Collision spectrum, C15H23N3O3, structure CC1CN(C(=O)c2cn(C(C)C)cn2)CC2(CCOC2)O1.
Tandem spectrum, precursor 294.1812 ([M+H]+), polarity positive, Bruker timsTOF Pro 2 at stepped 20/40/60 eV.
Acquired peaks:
#Mass	Intensity	assignment
83.0501	11	C5H7O+
95.0249	84	C4H3N2O+
137.0718	71	C7H9N2O+
140.1079	5	C8H14NO+
155.0822	5
194.1296	21	C10H16N3O+
224.1400	3	C11H18N3O2+
237.1249	2	C12H17N2O3+
294.1817	100	C15H24N3O3+
Collision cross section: 169.3
